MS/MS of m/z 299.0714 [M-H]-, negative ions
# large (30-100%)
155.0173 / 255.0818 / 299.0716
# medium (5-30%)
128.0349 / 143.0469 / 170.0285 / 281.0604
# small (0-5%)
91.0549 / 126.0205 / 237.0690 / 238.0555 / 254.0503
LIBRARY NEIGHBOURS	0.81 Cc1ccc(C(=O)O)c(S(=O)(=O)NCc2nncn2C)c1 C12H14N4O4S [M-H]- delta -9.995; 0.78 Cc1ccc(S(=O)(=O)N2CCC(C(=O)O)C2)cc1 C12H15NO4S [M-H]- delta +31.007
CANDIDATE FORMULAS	C8H12F4N6S (+2.2 ppm), C12H16N2O5S (+2.3 ppm), C8H10ClFN10 (+8.1 ppm); 57 CHNOPSFCl formulas within 10 ppm
FORMULA	C12H16N2O5S
FRAGMENTS	281.0604 C12H13N2O4S-, 255.0818 C11H15N2O3S-, 170.0285 C7H8NO2S-, 155.0173 C7H7O2S-, 143.0469 C5H7N2O3-, 128.0349 C5H6NO3-, 126.0205 C5H4NO3-
NEUTRAL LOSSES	H2O (water) to 281.0604; CO2 (carbon dioxide) to 255.0818; C5H7NO3 (pyroglutamic acid) to 170.0285
GROUPS	carboxylic acid; amide; sulfonamide; benzene ring
SMILES	Cc1ccc(S(=O)(=O)NC(CCC(N)=O)C(=O)O)cc1
INSTRUMENT	Bruker timsTOF Pro 2
COLLISION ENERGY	20 eV
CCS	166.5
